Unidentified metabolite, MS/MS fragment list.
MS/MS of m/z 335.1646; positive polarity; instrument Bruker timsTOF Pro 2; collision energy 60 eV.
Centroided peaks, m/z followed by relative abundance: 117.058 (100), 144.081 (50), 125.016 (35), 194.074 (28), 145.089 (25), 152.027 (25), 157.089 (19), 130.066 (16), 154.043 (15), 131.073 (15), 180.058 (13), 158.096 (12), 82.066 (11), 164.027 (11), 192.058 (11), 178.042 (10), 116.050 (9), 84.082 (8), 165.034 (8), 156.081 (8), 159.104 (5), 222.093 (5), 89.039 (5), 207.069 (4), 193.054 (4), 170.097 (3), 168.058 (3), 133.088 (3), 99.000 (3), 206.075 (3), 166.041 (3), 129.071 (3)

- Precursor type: [M+H]+
- Write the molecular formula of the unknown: C17H23ClN4O
- Structure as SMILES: CCc1nnc(CN2CCCN(c3cccc(Cl)c3C)CC2)o1
